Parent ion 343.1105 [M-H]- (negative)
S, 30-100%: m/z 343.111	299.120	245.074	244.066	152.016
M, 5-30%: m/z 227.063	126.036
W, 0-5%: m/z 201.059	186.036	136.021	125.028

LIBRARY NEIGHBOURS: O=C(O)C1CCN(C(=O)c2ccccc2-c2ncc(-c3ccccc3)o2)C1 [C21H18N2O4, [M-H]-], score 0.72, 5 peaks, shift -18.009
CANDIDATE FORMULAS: C11H17FN8O2S (-0.4 ppm), C18H17FN2O4 (+1.6 ppm), C14H24F3O2PS (-2.6 ppm); 83 CHNOPSFCl formulas within 10 ppm
FORMULA: C18H17FN2O4
PRECURSOR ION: C18H16FN2O4-
FRAGMENTS: 299.120 C17H16FN2O2-; 245.074 C13H10FN2O2-; 244.066 C13H9FN2O2-; 227.063 C13H8FN2O-; 152.016 C7H3FNO2-; 126.036 C6H5FNO-
SMILES: Cc1ncc(C(=O)O)cc1C(=O)Nc1cc(F)ccc1OCC1CC1
INSTRUMENT: Bruker timsTOF Pro 2
COLLISION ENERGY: stepped 20/40/60 eV
CCS: 180.9
